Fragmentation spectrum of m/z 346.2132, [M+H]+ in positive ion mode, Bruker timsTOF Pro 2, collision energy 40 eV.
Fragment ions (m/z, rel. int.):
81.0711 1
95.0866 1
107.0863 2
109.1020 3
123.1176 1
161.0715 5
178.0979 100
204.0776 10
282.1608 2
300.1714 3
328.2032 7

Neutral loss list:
H2O (water) to 328.2032
Neutral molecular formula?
C19H27N3O3
Translate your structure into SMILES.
CC(C)C1CC(CC(=O)Nc2ccc(N3CCCC3=O)cn2)CCO1
What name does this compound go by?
N-[5-(2-oxopyrrolidin-1-yl)pyridin-2-yl]-2-[2-(propan-2-yl)oxan-4-yl]acetamide
